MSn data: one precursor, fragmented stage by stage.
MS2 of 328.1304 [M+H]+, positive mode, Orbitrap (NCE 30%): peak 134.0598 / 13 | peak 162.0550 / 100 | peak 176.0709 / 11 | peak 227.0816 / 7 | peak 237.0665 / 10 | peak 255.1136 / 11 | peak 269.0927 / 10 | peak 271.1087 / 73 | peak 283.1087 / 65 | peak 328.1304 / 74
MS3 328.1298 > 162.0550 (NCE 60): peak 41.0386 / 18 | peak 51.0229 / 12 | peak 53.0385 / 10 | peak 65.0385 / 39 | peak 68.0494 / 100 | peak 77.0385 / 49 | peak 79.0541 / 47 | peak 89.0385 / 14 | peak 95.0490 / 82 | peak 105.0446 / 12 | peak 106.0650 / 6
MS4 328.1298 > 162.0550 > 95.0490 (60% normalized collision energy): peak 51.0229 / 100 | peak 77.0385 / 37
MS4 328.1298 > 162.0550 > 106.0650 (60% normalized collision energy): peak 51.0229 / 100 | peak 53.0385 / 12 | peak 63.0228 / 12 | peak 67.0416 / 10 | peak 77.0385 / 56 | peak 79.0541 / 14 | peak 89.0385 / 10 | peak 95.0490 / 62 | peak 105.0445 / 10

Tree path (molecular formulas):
C17H18N3O4+ -(C8H10N2O2)-> C9H8NO2+ -(C3HNO)-> C6H7O+
C17H18N3O4+ -(C8H10N2O2)-> C9H8NO2+ -(C2O2)-> C7H8N+
Question: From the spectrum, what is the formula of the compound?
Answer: C17H17N3O4
Question: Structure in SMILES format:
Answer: NC(=O)COc1ccc(NC(=O)c2cc(C3CC3)[nH]c(=O)c2)cc1
